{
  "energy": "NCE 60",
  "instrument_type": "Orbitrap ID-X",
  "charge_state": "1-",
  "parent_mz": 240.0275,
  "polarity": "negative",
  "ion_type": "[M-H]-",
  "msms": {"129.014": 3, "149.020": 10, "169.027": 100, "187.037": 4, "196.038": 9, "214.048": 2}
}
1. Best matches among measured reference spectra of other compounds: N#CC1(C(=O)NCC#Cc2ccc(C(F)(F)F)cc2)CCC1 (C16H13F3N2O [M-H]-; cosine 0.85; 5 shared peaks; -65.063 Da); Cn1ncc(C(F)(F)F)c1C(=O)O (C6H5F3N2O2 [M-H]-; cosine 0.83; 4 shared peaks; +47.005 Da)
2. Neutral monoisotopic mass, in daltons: 241.0351
3. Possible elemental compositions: C9H3N7O2 (-0.2 ppm), C11H6F3NO2 (-1.2 ppm), C6H12NO7P (-1.5 ppm), C9H11N3OS2 (+1.8 ppm); 10 CHNOPSFCl formulas within 5 ppm
4. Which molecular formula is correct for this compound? C11H6F3NO2
5. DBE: 8
6. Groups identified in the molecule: carboxylic acid, benzene ring, pyridine, trifluoromethyl
7. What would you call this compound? 8-(Trifluoromethyl)isoquinoline-4-carboxylic acid
8. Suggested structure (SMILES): O=C(O)c1cncc2c(C(F)(F)F)cccc12
